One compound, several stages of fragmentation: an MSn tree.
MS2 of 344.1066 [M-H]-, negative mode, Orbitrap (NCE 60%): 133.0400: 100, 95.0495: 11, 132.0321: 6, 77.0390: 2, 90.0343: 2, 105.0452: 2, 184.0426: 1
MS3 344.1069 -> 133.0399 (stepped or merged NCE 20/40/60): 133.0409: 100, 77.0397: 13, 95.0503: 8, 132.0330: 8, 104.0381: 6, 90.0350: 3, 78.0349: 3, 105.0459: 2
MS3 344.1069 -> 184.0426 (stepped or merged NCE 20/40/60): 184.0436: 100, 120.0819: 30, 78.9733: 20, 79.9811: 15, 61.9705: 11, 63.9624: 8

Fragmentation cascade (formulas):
C17H18N3O3S- -(C10H13NO2S)-> C7H5N2O-
C17H18N3O3S- -(C9H8N2O)-> C8H10NO2S-
formula: C17H19N3O3S
smiles: O=S(=O)(NCCn1cc(-c2ccco2)cn1)c1ccc(C)c(C)c1
